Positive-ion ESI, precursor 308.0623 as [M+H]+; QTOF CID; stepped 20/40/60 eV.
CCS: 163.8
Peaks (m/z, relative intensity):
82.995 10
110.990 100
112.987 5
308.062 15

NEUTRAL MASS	307.0546
PRECURSOR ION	C14H15ClN3OS+
FRAGMENTS	110.990 C5H3OS+, 82.995 C4H3S+
FORMULA	C14H14ClN3OS
RDBE	9
SMILES	O=C(c1ccsc1)N1CCN(c2ccc(Cl)cn2)CC1
NAME	1-(5-chloropyridin-2-yl)-4-(thiophene-3-carbonyl)piperazine
